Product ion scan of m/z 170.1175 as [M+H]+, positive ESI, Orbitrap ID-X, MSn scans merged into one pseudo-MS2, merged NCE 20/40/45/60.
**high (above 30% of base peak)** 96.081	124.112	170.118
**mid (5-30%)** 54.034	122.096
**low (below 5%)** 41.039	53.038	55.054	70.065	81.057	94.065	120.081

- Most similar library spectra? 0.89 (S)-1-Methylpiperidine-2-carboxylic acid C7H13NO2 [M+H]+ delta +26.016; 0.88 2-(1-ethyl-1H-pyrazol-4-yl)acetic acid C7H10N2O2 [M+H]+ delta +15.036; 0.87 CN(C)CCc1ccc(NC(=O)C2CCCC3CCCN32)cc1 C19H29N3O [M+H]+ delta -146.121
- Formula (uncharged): C9H15NO2
- Assign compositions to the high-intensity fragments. 124.112 C8H14N+, 122.096 C8H12N+, 96.081 C6H10N+, 55.054 C4H7+, 54.034 C3H4N+
- Please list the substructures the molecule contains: carboxylic acid; tertiary amine; piperidine; pyrrolidine
- Elucidated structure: O=C(O)C1CCCC2CCCN21
